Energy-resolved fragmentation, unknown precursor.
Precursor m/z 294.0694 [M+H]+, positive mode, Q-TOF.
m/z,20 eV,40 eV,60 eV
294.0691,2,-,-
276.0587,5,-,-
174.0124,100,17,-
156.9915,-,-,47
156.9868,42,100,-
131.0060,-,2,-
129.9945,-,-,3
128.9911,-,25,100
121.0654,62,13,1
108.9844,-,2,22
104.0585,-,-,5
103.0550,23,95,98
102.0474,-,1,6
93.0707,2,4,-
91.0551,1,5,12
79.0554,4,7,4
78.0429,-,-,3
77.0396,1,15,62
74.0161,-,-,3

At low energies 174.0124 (C7H6ClFNO+) dominates the spectrum; 128.9911 (C6H3ClF+) does so at high energies.
fragments: 174.0124 C7H6ClFNO+, 156.9868 C7H3ClFO+, 128.9911 C6H3ClF+, 108.9844 C6H2Cl+
formula: C15H13ClFNO2
smiles: O=C(NC(CO)c1ccccc1)c1ccc(F)c(Cl)c1
